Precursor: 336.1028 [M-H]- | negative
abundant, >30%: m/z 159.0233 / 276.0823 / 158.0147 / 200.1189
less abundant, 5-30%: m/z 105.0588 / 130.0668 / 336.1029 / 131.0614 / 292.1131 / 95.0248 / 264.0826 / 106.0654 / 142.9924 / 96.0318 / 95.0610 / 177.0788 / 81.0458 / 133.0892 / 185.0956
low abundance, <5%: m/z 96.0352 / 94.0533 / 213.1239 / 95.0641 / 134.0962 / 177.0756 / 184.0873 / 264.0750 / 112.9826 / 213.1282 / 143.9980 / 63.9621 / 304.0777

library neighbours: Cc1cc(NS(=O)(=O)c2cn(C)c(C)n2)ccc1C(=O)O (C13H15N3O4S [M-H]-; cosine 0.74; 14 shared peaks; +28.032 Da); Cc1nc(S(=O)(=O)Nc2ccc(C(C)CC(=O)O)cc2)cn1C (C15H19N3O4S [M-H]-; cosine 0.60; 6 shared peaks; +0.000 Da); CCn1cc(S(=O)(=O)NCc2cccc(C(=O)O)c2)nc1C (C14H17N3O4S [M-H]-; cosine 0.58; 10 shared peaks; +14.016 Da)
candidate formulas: C15H25ClFNS2 (-0.1 ppm), C15H19N3O4S (+1.3 ppm), C16H12FN7O (+4.0 ppm), C9H19ClF3N5O3 (-8.2 ppm); 67 CHNOPSFCl formulas within 10 ppm
formula: C15H19N3O4S
fragments: 276.0823 C13H14N3O2S-, 159.0233 C5H7N2O2S-, 158.0147 C5H6N2O2S-, 130.0668 C9H8N-, 105.0588 C7H7N-
neutral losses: C2H4O2 (acetic acid) to 276.0823
smiles: OC(=O)CCCc1cccc(NS(=O)(=O)c2cn(C)c(C)n2)c1
instrument: Bruker timsTOF Pro 2
collision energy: 40 eV
ccs: 173.1
